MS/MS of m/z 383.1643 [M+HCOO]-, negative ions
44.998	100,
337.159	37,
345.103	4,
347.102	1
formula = C17H26N2O3S
fragments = 337.159 C17H25N2O3S-
name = N-cyclohexyl-4-(diethylsulfamoyl)benzamide
smiles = CCN(CC)S(=O)(=O)c1ccc(C(=O)NC2CCCCC2)cc1
instrument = Orbitrap ID-X
collision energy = 15% (normalized)
